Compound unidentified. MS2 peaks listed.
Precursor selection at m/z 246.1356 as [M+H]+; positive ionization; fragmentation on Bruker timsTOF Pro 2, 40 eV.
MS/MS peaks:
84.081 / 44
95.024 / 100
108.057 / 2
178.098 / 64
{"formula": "C12H15N5O", "smiles": "O=C(c1cc[nH]n1)N1CCCC1Cn1cccn1"}
